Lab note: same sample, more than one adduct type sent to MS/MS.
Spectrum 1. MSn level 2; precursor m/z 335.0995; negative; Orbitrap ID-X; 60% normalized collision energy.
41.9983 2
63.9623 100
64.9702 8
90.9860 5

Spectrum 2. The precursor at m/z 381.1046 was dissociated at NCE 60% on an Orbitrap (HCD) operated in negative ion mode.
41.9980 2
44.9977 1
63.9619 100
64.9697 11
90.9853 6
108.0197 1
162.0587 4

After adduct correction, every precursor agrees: 336.1068 from 335.0995 as [M-H]-; 336.1064 from 381.1046 as [M+HCOO]-.
FORMULA	C12H18F2N4O3S
FRAGMENTS	from the [M+HCOO]- precursor, 162.0587 C6H12NO2S-; 90.9853 C2H3O2S-; 64.9697 HO2S-; 63.9619 O2S-
SMILES	CC1CCN(C(=O)Nc2cnn(CC(F)F)c2)CCS1(=O)=O
